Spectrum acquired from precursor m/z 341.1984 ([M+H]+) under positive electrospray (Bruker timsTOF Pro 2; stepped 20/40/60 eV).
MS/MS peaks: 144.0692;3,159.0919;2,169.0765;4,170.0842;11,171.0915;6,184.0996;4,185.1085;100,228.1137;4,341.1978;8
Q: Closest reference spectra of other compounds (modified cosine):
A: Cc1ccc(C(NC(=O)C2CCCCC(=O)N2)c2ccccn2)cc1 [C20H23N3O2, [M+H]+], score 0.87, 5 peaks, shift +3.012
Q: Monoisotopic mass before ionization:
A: 340.1899
Q: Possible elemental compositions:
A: C16H33FO2S2 (+1.5 ppm), C19H24N4O2 (+3.5 ppm), C16H28N4O2S (-6.4 ppm); 36 CHNOPSFCl formulas within 10 ppm
Q: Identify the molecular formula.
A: C19H24N4O2
Q: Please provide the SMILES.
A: CN(C)C(=O)C1(C(=O)NCc2ccc3c(c2)nc(C2CC2)n3C)CC1
